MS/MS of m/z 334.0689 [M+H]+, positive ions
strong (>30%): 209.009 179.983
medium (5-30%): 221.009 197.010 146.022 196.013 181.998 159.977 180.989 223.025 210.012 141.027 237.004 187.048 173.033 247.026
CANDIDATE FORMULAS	C14H15Cl2F2N3 (+1.5 ppm), C12H11ClF3N5O (+3.6 ppm), C17H13F2NO2S (-5.7 ppm), C9H20NO8PS (-9.3 ppm); 88 CHNOPSFCl formulas within 10 ppm
FORMULA	C12H11ClF3N5O
PRECURSOR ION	C12H12ClF3N5O+
NAME	4-[3-chloro-5-(trifluoromethyl)pyridin-2-yl]-3-(1H-1,2,4-triazol-3-yl)morpholine
SMILES	FC(F)(F)c1cnc(N2CCOCC2c2nc[nH]n2)c(Cl)c1
INSTRUMENT	Bruker timsTOF Pro 2
COLLISION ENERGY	60 eV
CCS	167.5
